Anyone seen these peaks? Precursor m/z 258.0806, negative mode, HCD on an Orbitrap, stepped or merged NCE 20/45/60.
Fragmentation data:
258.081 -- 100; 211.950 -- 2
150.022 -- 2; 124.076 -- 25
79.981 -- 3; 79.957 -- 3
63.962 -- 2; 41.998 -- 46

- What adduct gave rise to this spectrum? [M-H]-
- Write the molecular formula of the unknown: C11H17NO4S
- Are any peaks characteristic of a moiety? 41.998 = cyanate
- Give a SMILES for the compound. O=C(NS(=O)(=O)C1CCOC1)C1CC1C1CC1
